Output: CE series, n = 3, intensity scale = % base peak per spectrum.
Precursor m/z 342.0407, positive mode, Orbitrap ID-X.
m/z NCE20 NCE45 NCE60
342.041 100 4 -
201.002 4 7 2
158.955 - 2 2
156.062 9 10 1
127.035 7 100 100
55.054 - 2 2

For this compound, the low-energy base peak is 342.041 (C14H15BrF2N3+) and the high-energy base peak is 127.035 (C7H5F2+).
ADDUCT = [M+H]+
FRAGMENTS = 156.062 C8H8F2N+, 127.035 C7H5F2+
FORMULA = C14H14BrF2N3
SMILES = Fc1ccc(CN2CC(Cn3cc(Br)cn3)C2)cc1F
